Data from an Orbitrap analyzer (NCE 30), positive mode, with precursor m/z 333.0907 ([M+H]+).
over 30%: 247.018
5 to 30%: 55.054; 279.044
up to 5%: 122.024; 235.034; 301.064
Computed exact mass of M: 332.0831
Best-matching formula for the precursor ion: C16H17N2O4S+
Identify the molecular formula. C16H16N2O4S
Notes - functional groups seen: ester, amide, methoxy, pyridine, thiophene
Top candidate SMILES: COC(=O)c1ccsc1NC(=O)c1ccnc(OCC2CC2)c1
